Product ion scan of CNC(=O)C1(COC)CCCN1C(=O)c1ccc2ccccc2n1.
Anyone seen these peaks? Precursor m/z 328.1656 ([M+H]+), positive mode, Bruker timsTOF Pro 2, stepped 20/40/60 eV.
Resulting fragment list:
101.039(4%)
114.092(6%) C6H12NO+
128.050(100%) C9H6N+
156.045(5%) C10H6NO+
169.077(3%) C11H9N2+
209.108(8%) C14H13N2+
237.103(4%) C15H13N2O+
241.135(7%) C15H17N2O+
254.106(3%) C15H14N2O2+
269.130(83%) C16H17N2O2+
296.140(14%) C17H18N3O2+
297.130(7%)
310.156(9%) C18H20N3O2+
328.167(3%) C18H22N3O3+
CCS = 173.4
